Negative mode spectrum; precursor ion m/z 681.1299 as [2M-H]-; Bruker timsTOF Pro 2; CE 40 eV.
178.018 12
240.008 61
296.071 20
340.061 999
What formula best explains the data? C13H15N3O6S
Can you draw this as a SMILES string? CC(CNS(=O)(=O)c1ccc2[nH]c(=O)[nH]c(=O)c2c1)CC(=O)O
